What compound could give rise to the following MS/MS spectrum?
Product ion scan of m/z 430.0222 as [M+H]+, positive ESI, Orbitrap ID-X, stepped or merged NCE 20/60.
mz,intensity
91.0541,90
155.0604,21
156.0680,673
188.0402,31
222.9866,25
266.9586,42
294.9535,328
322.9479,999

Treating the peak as [M+H]+ leaves a neutral of 430.0222 - 1.0073 = 429.0149 Da.
Allowing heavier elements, C19H16BrN3O2S fits at +0.6 ppm (RDBE 13).
Proposed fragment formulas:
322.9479 C12H8BrN2O2S+, loss of C7H9N
294.9535 C11H8BrN2OS+, loss of C8H9NO
266.9586 C10H8BrN2S+, loss of C9H9NO2
188.0402 C10H8N2S+, loss of C9H9BrNO2
91.0541 C7H7+, loss of C12H10BrN3O2S; benzyl/tropylium
So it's c1ccccc1CNC(=O)CSc1nccn(-c2ccc(Br)cc2)c1=O, which fits C19H16BrN3O2S.
